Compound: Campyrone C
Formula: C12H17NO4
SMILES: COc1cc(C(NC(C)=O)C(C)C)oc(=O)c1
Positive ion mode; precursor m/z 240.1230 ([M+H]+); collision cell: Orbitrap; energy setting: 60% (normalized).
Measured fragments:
>30% at m/z 69.033; 72.080; 110.060; 120.081; 122.072; 125.023; 127.039.
5-30% at m/z 55.054.
